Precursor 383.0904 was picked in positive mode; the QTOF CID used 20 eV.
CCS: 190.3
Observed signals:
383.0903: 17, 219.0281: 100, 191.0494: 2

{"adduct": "[M+H]+", "formula": "C17H19FN2O3S2", "fragments": "219.0281 C12H8FOS+", "smiles": "c1cc(-c2sc(C(=O)N3CCC(NS(C)(=O)=O)C3)cc2C)ccc1F", "name": "N-{1-[5-(4-fluorophenyl)-4-methylthiophene-2-carbonyl]pyrrolidin-3-yl}methanesulfonamide"}
